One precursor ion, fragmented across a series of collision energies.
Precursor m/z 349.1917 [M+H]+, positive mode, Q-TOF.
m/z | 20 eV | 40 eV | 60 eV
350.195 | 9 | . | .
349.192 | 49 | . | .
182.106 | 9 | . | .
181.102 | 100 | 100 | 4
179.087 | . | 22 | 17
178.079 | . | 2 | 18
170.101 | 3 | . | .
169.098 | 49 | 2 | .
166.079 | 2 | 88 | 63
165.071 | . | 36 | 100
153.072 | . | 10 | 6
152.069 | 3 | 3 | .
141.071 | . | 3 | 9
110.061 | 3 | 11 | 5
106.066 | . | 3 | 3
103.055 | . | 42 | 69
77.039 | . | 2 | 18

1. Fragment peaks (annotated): 181.102 C14H13+; 179.087 C14H11+; 178.079 C14H10+; 169.098 C8H13N2O2+; 110.061 C6H8NO+; 103.055 C8H7+; 77.039 C6H5+
2. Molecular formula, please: C22H24N2O2
3. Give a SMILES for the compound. Cc1noc(C)c1CCC(=O)NC(Cc1ccccc1)c1ccccc1
